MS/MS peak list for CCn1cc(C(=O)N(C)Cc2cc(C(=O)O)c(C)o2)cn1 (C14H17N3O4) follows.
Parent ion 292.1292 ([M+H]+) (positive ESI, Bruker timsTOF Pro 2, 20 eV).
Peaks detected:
small peaks	95.0235 [C4H3N2O+]
mid-size peaks	154.0977 [C7H12N3O+],121.0283 [C7H5O2+],166.0980 [C8H12N3O+]
big peaks	123.0559 [C6H7N2O+],139.0397 [C7H7O3+]
